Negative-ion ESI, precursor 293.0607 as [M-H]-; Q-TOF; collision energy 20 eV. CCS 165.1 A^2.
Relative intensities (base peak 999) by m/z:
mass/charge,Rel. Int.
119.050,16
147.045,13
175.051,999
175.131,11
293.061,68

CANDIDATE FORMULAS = C8H17F2O7P (-0.1 ppm), C13H14N2O4S (+1.9 ppm), C12H19ClO4S (-4.4 ppm), C13H14F4OS (-7.4 ppm), C14H15O5P (+7.7 ppm); 56 CHNOPSFCl formulas within 10 ppm
FORMULA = C13H14N2O4S
SMILES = O=C(Cc1noc2ccccc12)NC1CCS(=O)(=O)C1
